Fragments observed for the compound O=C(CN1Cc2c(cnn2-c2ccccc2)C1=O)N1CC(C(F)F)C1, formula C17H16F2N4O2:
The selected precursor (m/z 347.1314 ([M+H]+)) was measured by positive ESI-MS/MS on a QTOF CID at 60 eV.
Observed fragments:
# weak (0-5%)
77.0399; 101.0394 [C5H6FO+]; 116.0503 [C5H7FNO+]; 140.0503 [C7H7FNO+]; 156.0447 [C10H6NO+]; 158.0611
# medium (5-30%)
103.0553; 117.0582; 128.0514; 155.0611 [C7H8FN2O+]; 156.0686 [C10H8N2+]; 212.0821 [C12H10N3O+]
# strong (30-100%)
130.0658 [C6H9FNO+]; 157.0762 [C10H9N2+]; 183.0562 [C8H8FN2O2+]; 185.0716 [C8H10FN2O2+]
CCS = 182.6
